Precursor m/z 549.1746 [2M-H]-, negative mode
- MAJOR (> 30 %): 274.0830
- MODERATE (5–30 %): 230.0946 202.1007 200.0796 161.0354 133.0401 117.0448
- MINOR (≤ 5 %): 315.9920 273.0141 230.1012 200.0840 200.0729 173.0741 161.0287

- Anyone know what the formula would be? C13H13N3O4
- Assign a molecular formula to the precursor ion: C26H25N6O8-
- Product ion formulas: 274.0830 C13H12N3O4-, 161.0354 C8H5N2O2-, 117.0448 C7H5N2-
- Give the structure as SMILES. c1(C)nc(C(=O)N2CCOCC2C(=O)O)ccc1C#N
- MS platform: Bruker timsTOF Pro 2
- Collision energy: stepped 20/40/60 eV
- CCS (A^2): 222.2
